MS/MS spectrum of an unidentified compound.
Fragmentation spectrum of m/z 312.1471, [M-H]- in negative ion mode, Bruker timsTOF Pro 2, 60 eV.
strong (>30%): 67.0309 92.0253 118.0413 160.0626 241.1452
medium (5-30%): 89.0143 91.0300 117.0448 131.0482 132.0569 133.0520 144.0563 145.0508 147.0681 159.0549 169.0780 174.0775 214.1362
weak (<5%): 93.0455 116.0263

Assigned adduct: [M-H]-. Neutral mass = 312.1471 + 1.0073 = 313.1544 Da.
Accurate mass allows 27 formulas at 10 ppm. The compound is C16H19N5O2 (+1.6 ppm, 10 rings plus double bonds).
Annotated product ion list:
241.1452 C14H17N4-, loss of C2HNO2
214.1362 C13H16N3-, loss of C3H2N2O2
174.0775 C8H8N5-, loss of C8H10O2
169.0780 C11H9N2-, loss of C5H9N3O2
160.0626 C7H6N5-, loss of C9H12O2
118.0413 C6H4N3-, loss of C10H14N2O2
92.0253 C4H2N3-, loss of C12H16N2O2
91.0300 C5H3N2-, loss of C11H15N3O2
67.0309 C3H3N2-, loss of C13H15N3O2
Fragment-to-structure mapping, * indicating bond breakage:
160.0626 *N(*)c1cncc(-n2cccn2)n1
67.0309 *n1cccn1
Result: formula C16H19N5O2, SMILES O=C(O)C1CC2CCC1CN(c1cncc(-n3cccn3)n1)C2
